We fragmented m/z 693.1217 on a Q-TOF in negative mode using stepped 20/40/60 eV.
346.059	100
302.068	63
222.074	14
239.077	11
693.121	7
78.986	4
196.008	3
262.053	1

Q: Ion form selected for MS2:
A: [2M-H]-
Q: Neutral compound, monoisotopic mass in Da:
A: 347.0639
Q: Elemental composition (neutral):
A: C14H15F2NO5S
Q: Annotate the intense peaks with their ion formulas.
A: 222.074 C12H10F2NO-; 78.986 CH3O2S-
Q: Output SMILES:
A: CS(=O)(=O)c1cc(NC(=O)CC2CC(F)(F)C2)cc(C(=O)O)c1
